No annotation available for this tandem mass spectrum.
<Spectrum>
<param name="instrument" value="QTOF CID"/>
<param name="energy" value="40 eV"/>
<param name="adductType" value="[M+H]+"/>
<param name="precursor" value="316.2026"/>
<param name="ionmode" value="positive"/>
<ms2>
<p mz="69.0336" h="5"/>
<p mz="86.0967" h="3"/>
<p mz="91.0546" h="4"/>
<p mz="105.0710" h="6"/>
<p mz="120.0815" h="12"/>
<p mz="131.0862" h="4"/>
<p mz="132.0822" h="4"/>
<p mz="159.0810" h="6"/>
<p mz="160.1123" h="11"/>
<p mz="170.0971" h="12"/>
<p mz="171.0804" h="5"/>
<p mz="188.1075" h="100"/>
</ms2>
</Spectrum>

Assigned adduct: [M+H]+. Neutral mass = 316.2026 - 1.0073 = 315.1953 Da.
The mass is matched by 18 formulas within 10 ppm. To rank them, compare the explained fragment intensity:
C18H25N3O2 +2.1 ppm, 100%
C11H22FN9O +6.9 ppm, 97%
C13H23F2N7 -9.4 ppm, 93%
C8H23F2N9O2 +3.3 ppm, 84%
Note: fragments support C18H25N3O2 best. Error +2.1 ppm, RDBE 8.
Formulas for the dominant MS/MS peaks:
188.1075 C12H14NO+, loss of C6H12N2O
171.0804 C12H11O+, loss of C6H15N3O
170.0971 C12H12N+, loss of C6H14N2O2
160.1123 C11H14N+, loss of C7H12N2O2
159.0810 C11H11O+, loss of C7H15N3O
131.0862 C10H11+, loss of C8H15N3O2
120.0815 C8H10N+, loss of C10H16N2O2
105.0710 C8H9+, loss of C10H17N3O2
69.0336 C4H5O+, loss of C14H21N3O
Pieces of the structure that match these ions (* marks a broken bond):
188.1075 *C(CN1CCCC1=O)c1ccccc1
120.0815 *CC(N*)c1ccccc1
105.0710 *CC(*)c1ccccc1
69.0336 *CCCC(*)=O
Structure: O=C(NCC1CCC1)NC(CN1CCCC1=O)c1ccccc1 (C18H25N3O2).
